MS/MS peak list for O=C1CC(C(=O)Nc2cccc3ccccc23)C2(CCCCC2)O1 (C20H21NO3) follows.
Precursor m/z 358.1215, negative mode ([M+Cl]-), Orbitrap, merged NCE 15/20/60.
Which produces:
(41.9981, 6); (142.0650, 41); (196.0752, 19); (224.0706, 100); (322.1432, 86).
